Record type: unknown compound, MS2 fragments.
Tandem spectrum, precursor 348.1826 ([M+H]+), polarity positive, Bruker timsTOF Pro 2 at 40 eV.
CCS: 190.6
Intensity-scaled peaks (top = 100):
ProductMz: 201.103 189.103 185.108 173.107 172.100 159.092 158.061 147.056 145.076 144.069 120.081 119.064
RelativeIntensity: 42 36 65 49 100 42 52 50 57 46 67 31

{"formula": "C20H21N5O", "smiles": "Cc1cccc(-n2cc(C(=O)Nc3ccccc3N3CCCC3)nn2)c1", "name": "1-(3-methylphenyl)-N-[2-(pyrrolidin-1-yl)phenyl]-1H-1,2,3-triazole-4-carboxamide"}
